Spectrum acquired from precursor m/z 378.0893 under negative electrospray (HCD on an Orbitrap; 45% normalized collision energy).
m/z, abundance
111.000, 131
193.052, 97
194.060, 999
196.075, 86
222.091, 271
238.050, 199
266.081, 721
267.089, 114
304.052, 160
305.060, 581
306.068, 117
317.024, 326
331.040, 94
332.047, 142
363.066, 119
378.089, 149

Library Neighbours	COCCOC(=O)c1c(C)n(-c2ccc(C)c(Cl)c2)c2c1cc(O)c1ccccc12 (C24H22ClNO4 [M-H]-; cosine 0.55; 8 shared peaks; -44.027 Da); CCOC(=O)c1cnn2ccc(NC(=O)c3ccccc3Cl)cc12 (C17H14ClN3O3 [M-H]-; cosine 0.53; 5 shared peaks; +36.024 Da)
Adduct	[M-H]-
Formula	C22H18ClNO3
Fragments	266.081 C16H12NO3-, 222.091 C15H12NO-, 194.060 C13H8NO-
Smiles	CCOC(=O)C1=C(C)NC2=C(C(=O)c3ccccc32)C1c1cccc(Cl)c1
